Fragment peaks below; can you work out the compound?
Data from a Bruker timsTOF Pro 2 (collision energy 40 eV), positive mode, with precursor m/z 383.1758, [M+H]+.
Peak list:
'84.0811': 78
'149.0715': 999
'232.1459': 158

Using [M+H]+, the arithmetic 383.1758 - 1.0073 gives 382.1685 Da for M.
Formula: C17H26N4O4S, +2.7 ppm, RDBE 7 (one of 89 candidates at 10 ppm).
Breaking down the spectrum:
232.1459 C13H18N3O+, loss of C4H9NO3S
149.0715 C8H9N2O+, loss of C9H18N2O3S
84.0811 C5H10N+, loss of C12H17N3O4S; tetrahydropyridinium (piperidine type)
Cleavage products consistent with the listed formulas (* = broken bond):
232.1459 *C1CCCN(C(=O)c2[nH]nc3c2CCCC3)C1
149.0715 *C(=O)c1[nH]nc2c1CCCC2
84.0811 *C1CCCN(*)C1
Conclusion: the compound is C1CC(S(=O)(=O)N2CCOCC2)CN(C(=O)c2[nH]nc3c2CCCC3)C1, formula C17H26N4O4S.
